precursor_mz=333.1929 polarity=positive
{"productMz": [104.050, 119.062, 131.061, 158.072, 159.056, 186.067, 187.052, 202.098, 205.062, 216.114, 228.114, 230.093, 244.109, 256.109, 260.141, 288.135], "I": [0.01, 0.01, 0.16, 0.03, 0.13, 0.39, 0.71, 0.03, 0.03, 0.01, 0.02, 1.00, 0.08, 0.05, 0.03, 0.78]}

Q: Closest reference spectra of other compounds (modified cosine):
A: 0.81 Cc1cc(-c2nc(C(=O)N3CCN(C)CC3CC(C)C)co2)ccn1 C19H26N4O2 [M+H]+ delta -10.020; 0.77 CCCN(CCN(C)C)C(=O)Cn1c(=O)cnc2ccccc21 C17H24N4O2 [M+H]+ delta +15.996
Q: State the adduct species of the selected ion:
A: [M+H]+
Q: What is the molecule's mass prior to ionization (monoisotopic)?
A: 332.1848
Q: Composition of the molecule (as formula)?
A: C17H24N4O3
Q: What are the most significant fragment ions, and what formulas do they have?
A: 288.135 C15H18N3O3+; 230.093 C12H12N3O2+; 187.052 C10H7N2O2+; 186.067 C10H8N3O+; 131.061 C8H7N2+
Q: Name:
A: N-[2-(dimethylamino)ethyl]-N-(2-methoxyethyl)-2-(2-methylpyridin-4-yl)-1,3-oxazole-4-carboxamide
Q: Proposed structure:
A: COCCN(CCN(C)C)C(=O)c1coc(-c2ccnc(C)c2)n1
Q: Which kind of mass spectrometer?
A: Bruker timsTOF Pro 2
Q: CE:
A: 40 eV
Q: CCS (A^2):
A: 185.4
